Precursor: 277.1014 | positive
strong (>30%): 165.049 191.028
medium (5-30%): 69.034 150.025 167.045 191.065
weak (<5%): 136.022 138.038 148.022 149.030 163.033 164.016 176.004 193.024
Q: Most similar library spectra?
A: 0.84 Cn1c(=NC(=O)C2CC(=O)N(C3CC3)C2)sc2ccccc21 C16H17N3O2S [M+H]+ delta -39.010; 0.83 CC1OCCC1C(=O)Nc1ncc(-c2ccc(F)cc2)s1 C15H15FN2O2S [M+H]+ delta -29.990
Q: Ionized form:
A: [M+H]+
Q: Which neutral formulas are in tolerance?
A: C14H16N2O2S (+3.2 ppm), C19H13FO (-3.3 ppm), C11H20N2O2S2 (-9.0 ppm); 36 CHNOPSFCl formulas within 10 ppm
Q: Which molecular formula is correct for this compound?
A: C14H16N2O2S
Q: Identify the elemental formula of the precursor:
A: C14H17N2O2S+
Q: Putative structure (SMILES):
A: CC1OCCC1C(=O)N=c1sc2ccccc2n1C
Q: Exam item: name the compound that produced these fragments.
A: 2-methyl-N-(3-methyl-2,3-dihydro-1,3-benzothiazol-2-ylidene)oxolane-3-carboxamide
Q: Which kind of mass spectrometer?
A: Bruker timsTOF Pro 2
Q: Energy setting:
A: 40 eV
Q: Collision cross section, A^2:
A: 158.3
